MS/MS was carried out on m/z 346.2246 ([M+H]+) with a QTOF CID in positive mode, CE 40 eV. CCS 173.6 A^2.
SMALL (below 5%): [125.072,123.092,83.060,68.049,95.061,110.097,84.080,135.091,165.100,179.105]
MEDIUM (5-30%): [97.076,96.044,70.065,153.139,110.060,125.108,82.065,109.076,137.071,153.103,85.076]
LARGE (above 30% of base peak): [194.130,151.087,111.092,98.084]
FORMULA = C18H27N5O2
SMILES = Cc1cc(CN2CCN(CC3CCOC3c3ccnn3C)CC2)on1
